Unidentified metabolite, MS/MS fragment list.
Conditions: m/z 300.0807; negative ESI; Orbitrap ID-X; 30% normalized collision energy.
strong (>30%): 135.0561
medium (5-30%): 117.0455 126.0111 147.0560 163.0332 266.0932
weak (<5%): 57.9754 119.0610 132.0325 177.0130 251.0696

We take [M-H]-, so the intact neutral weighs 300.0807 + 1.0073 = 301.0880 Da.
Only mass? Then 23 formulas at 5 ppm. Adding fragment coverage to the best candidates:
C15H15N3O2S -1.7 ppm, 99%
C12H13F2N3O4 +1.9 ppm, 85%
C8H12FN9OS +3.4 ppm, 84%
Note: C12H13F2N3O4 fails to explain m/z 57.9754, but C15H15N3O2S accounts for it as CNS-.
Consensus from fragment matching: C15H15N3O2S (-1.7 ppm error, RDBE 10).
Fragment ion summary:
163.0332 C8H7N2S-, loss of C7H7NO2
135.0561 C7H7N2O-, loss of C8H7NOS
117.0455 C7H5N2-, loss of C8H9NO2S
Suggested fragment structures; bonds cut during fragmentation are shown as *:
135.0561 *NNC(=O)c1ccccc1
Answer: C15H15N3O2S, COc1ccccc1NC(=S)NNC(=O)c1ccccc1
